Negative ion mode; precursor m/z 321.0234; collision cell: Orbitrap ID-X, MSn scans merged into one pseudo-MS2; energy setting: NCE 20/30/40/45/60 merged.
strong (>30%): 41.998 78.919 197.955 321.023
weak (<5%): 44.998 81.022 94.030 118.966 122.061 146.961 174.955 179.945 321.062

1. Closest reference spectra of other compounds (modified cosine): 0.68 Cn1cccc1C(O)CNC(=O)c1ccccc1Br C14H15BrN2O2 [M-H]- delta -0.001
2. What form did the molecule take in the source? [M-H]-
3. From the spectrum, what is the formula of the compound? C14H15BrN2O2
4. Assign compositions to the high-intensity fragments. 197.955 C7H5BrNO-, 78.919 Br-, 41.998 CNO-
5. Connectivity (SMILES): O=C(NC1CC(=O)N(C2CC2)C1)c1ccc(Br)cc1
